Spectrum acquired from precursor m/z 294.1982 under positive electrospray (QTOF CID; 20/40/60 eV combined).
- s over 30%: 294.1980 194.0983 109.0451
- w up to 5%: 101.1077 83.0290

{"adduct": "[M+H]+", "precursor_ion": "C16H25FN3O+", "fragments": "194.0983 C11H13FNO+; 109.0451 C7H6F+; 101.1077 C5H13N2+", "diagnostic_ions": "109.0451 = fluorobenzyl", "formula": "C16H24FN3O", "smiles": "CN1CCN(CCCNC(=O)Cc2cccc(F)c2)CC1"}
